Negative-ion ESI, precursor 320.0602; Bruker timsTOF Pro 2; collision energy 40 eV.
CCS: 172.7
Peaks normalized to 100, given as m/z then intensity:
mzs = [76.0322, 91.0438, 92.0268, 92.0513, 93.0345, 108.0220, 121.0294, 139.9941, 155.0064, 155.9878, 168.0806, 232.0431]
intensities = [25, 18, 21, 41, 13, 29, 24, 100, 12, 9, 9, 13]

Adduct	[M-H]-
Formula	C15H15NO5S
Smiles	CCOc1ccc(S(=O)(=O)Nc2ccccc2)cc1C(=O)O
